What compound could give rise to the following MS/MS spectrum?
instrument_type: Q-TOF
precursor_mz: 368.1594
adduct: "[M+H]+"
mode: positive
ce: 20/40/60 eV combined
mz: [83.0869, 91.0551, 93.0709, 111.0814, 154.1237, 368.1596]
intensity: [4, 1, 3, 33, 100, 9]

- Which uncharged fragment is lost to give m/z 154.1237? C9H5F3N2O
- Which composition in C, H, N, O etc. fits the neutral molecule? C18H20F3N3O2
- Suggested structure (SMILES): FC(F)(F)c1cccc(-c2noc(CN3CCC4(CCCOC4)C3)n2)c1
